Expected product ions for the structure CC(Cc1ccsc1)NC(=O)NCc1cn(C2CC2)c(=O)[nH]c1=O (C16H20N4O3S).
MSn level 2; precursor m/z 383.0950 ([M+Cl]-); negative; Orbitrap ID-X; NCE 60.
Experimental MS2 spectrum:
41.998 100 CNO-
67.030 49 C3H3N2-
108.046 57
